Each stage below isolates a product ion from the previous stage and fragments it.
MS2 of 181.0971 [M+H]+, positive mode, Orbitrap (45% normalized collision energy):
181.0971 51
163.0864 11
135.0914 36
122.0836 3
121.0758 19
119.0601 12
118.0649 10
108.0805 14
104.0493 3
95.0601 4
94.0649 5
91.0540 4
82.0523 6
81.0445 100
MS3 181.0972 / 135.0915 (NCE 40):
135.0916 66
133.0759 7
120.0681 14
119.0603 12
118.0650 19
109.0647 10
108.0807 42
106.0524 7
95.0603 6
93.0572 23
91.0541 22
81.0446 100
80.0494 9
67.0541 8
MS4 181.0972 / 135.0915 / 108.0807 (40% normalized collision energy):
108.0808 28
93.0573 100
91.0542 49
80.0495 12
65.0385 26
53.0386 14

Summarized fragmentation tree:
C9H13N2O2+, minus CH2O2 gives C8H11N2+, minus CHN gives C7H10N+
Formula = C9H12N2O2
Smiles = O=C(O)CC1CCn2cncc2C1
